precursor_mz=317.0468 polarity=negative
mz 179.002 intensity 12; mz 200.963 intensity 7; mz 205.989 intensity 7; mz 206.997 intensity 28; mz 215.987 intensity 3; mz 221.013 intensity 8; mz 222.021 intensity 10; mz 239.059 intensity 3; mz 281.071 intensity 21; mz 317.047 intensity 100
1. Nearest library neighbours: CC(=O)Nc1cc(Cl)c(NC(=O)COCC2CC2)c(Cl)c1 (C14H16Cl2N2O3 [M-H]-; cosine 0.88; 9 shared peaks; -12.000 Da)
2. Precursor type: [M-H]-
3. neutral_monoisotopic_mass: 318.0538
4. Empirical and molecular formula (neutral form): C13H16Cl2N2O3
5. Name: N-(2,6-dichloro-4-acetamidophenyl)-2-(propan-2-yloxy)acetamide
6. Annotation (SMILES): CC(=O)Nc1cc(Cl)c(NC(=O)COC(C)C)c(Cl)c1
7. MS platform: Bruker timsTOF Pro 2
8. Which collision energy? stepped 20/40/60 eV
9. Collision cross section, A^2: 171.6
